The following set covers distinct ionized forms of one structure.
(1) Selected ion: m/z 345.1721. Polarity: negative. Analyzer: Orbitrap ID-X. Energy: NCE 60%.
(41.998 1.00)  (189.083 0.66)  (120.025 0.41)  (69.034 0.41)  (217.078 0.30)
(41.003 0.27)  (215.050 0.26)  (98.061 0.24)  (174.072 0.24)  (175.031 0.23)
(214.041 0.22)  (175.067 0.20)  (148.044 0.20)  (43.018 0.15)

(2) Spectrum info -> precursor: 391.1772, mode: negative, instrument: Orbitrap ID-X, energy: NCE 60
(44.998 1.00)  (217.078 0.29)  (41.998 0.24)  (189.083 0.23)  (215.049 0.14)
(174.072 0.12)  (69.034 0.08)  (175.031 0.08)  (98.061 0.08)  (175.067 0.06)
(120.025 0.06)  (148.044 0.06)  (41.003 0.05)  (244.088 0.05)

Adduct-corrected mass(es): 346.1794 from 345.1721 as [M-H]-; 346.1790 from 391.1772 as [M+HCOO]-.
Q: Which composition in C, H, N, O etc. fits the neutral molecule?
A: C18H23FN4O2
Q: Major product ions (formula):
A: from the [M+HCOO]- precursor, 189.083 C11H10FN2-, 174.072 C11H9FN-, 98.061 C5H8NO-, 69.034 C4H5O-, 41.998 CNO-
Q: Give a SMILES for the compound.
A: CCCc1c(NC(=O)N2CCC(O)CC2)cnn1-c1cccc(F)c1
